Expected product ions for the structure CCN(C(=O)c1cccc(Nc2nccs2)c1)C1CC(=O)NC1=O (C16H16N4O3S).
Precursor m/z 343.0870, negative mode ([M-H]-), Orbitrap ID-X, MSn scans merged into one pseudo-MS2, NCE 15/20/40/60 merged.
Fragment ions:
41.0144,13
41.9984,7
96.0090,10
97.9944,2
99.0020,2
116.0381,9
117.0459,36
142.0411,2
160.0516,8
172.0517,7
188.0828,100
246.0706,97
343.0874,7
